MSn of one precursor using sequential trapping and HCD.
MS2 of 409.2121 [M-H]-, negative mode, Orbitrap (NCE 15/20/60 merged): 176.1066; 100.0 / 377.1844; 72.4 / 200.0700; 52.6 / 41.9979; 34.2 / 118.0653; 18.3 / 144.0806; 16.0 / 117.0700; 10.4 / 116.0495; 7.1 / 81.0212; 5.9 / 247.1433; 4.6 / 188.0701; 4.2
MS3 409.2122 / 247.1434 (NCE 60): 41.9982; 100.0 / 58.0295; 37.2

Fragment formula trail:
C24H29N2O4-, minus C10H10O2 gives C14H19N2O2-
Formula	C24H30N2O4
Smiles	COC(=O)C(Cc1ccccc1)NC(=O)CCNC(=O)c1ccc(C(C)(C)C)cc1
